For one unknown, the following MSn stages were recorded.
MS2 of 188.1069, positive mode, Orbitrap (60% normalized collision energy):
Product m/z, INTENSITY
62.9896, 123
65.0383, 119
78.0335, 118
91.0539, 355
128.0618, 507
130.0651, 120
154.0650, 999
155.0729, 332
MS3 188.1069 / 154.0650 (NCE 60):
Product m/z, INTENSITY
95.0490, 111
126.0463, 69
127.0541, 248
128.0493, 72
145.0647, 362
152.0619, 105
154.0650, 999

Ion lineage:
C12H14NO+, minus CH6O gives C11H8N+
{"adduct": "[M+H-H2O]+", "formula": "C12H15NO2", "smiles": "Cc1ccc(N2CCCC2)c(C(=O)O)c1"}
